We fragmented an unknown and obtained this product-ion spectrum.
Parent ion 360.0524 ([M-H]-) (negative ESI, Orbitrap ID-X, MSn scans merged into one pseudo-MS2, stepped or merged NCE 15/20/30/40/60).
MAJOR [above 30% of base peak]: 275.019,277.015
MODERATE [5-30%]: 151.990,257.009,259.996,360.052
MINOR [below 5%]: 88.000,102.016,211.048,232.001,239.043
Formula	C15H12ClF4N3O
Smiles	Cn1cc(C(F)(F)F)nc1-c1cc(C(=O)NC2CC2)c(Cl)cc1F
Name	2-chloro-N-cyclopropyl-4-fluoro-5-[1-methyl-4-(trifluoromethyl)-1H-imidazol-2-yl]benzamide
